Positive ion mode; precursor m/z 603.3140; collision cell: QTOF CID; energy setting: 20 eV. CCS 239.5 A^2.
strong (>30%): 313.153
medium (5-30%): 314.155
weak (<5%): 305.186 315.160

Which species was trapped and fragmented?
[2M+Na]+
Elemental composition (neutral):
C16H22N2O3
MS2 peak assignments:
313.153 C16H22N2NaO3+
